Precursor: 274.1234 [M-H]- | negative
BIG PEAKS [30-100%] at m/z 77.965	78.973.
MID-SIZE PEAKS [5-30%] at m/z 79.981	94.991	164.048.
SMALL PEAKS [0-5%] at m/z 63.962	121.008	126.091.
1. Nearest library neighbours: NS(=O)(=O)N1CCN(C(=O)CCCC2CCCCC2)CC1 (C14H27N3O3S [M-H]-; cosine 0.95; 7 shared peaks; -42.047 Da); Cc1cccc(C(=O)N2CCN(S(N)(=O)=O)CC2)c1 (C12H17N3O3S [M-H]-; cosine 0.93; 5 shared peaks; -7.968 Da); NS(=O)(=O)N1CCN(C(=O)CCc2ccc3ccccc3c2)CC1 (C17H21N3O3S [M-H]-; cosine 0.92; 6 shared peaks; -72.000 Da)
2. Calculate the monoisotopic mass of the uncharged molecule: 275.1304
3. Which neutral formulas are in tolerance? C11H21N3O3S (+1.1 ppm), C16H18FNO2 (-5.4 ppm), C7H20F2N5O2P (-5.8 ppm), C13H22ClNO3 (+6.7 ppm); 18 CHNOPSFCl formulas within 10 ppm
4. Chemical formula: C11H21N3O3S
5. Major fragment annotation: 94.991 H3N2O2S-, 79.981 H2NO2S-, 78.973 HNO2S-, 77.965 NO2S-, 63.962 O2S-
6. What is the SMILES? NS(=O)(=O)N1CCN(C(=O)CC2CCCC2)CC1
7. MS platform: Bruker timsTOF Pro 2
8. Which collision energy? 60 eV
9. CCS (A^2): 172.9
